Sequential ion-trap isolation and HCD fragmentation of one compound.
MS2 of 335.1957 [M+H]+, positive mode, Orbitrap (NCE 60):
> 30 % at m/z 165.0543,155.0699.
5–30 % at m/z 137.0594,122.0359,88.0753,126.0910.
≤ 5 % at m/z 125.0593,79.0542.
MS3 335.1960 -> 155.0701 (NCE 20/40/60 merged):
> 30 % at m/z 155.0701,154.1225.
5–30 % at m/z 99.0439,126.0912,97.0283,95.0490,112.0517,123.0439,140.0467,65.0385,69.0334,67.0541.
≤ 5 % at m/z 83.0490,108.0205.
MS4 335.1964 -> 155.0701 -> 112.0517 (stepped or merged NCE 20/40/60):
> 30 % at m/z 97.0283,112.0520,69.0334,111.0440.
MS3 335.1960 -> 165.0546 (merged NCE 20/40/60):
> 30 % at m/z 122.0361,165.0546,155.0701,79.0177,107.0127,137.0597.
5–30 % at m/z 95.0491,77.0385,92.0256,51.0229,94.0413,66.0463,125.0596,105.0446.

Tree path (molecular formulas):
C18H27N2O4+ -(C9H18N2O)-> C9H9O3+
Formula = C18H26N2O4
Smiles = COc1cc(OC)cc(C(=O)NCC2(N3CCOCC3)CCC2)c1
